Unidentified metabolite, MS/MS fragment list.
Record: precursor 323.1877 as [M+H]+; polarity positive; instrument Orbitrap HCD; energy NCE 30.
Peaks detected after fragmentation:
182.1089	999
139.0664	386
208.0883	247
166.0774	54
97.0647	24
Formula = C16H23FN4O2
Smiles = CC1(CNC(=O)N2CCN(c3ncccc3F)CC2)CCOC1
